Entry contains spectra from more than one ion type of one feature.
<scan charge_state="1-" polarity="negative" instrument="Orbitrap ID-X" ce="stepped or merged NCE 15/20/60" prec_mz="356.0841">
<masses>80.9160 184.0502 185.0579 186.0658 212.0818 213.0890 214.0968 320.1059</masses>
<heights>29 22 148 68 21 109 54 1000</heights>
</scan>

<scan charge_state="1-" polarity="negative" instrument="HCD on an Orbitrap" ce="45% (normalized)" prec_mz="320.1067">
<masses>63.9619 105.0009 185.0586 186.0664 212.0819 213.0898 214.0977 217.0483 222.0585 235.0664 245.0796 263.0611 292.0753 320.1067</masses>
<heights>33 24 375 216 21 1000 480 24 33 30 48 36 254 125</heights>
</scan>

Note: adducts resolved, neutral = 321.1147 from 356.0841 as [M+Cl]-; 321.1140 from 320.1067 as [M-H]-.
Question: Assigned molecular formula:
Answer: C15H19N3O3S
Question: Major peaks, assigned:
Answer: from the [M+Cl]- precursor, 320.1059 C15H18N3O3S-
Question: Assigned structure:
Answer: CCCS(=O)(=O)Nc1cccc(-c2ccc(OCC)nn2)c1
